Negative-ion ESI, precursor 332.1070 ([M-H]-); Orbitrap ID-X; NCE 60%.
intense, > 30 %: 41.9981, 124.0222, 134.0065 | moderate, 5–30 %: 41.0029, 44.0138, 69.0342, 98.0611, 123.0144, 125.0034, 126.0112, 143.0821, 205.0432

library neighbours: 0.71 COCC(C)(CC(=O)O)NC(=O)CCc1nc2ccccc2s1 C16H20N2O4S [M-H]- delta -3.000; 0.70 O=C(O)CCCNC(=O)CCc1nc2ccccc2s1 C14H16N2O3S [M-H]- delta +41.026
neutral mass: 333.1147
candidate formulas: C16H19N3O3S (-1.3 ppm), C10H20N7O2PS (+1.8 ppm), C11H22F3N3OS2 (-4.1 ppm); 34 CHNOPSFCl formulas within 5 ppm
formula: C16H19N3O3S
precursor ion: C16H18N3O3S-
rdbe: 9
groups: amide, alcohol, benzene ring, piperidine, thiazole
smiles: NC(=O)C1(O)CCN(C(=O)CCc2nc3ccccc3s2)CC1
name: 1-[3-(1,3-benzothiazol-2-yl)propanoyl]-4-hydroxypiperidine-4-carboxamide
